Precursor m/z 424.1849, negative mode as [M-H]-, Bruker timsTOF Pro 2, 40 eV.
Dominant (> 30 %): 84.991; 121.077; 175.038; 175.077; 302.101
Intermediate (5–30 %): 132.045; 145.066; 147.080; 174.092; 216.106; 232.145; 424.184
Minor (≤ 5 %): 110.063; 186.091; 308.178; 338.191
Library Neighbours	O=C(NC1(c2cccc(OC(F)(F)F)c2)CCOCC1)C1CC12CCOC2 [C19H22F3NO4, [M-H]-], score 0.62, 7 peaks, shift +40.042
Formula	C21H26F3N3O3
Precursor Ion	C21H25F3N3O3-
Fragments	302.101 C14H15F3NO3-, 175.077 C11H11O2-, 175.038 C8H6F3O-, 121.077 C7H9N2-, 84.991 CF3O-
Smiles	Cc1n[nH]c(C)c1C(C)CC(=O)NC1(c2cccc(OC(F)(F)F)c2)CCOCC1
